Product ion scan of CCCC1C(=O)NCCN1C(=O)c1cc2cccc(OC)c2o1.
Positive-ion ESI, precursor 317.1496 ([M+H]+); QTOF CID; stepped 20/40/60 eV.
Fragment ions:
30-100%: 218.082 [C12H12NO3+], 175.039 [C10H7O3+], 289.155 [C16H21N2O3+]
5-30%: 119.050 [C8H7O+], 89.039 [C7H5+], 117.034 [C8H5O+], 203.058, 160.016, 317.150 [C17H21N2O4+]
0-5%: 91.055 [C7H7+], 104.026 [C7H4O+], 147.044 [C9H7O2+], 132.021 [C8H4O2+], 246.113 [C14H16NO3+]
